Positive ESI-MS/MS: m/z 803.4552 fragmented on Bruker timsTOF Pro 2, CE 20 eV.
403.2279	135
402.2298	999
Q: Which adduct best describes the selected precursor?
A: [2M+H]+
Q: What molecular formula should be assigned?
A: C21H28FN5O2
Q: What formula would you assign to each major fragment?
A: 402.2298 C21H29FN5O2+
